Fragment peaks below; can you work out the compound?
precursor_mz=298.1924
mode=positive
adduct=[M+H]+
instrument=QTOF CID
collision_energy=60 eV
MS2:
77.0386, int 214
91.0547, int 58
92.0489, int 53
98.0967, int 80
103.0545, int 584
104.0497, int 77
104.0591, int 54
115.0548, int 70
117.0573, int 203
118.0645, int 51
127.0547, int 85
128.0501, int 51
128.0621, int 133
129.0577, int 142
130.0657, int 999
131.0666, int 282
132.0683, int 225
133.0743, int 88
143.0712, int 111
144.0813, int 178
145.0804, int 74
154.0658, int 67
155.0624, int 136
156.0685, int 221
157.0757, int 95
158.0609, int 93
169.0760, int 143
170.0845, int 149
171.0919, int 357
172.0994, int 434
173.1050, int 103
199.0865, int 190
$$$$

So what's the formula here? C18H23N3O. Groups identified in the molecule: amide; benzene ring; pyrazole. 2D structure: C1CCCCN(C(=O)c2ccc(-n3nc(C)cc3C)cc2)C1.
